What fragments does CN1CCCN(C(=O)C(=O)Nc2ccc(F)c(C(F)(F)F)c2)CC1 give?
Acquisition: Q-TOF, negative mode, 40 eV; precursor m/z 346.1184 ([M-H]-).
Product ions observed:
pic 163.9950 / 23
pic 178.0281 / 237 <C7H4F4N->
pic 184.0011 / 225 <C8HF3NO->
pic 204.0076 / 1000 <C8H2F4NO->
pic 318.1251 / 21 <C14H16F4N3O->
pic 346.1192 / 41 <C15H16F4N3O2->
